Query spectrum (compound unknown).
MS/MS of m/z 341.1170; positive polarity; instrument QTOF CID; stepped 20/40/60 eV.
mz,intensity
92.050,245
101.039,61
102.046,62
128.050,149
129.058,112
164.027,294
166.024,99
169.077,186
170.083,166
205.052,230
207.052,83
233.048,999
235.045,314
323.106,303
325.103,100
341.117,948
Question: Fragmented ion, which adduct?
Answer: [M+H]+
Question: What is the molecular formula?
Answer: C18H17ClN4O
Question: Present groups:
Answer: amide, benzene ring, pyridine, pyrazole, aryl chloride
Question: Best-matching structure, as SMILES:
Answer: c1cc(C)cnc1NC(=O)c1ccc(-n2nc(C)c(Cl)c2C)cc1
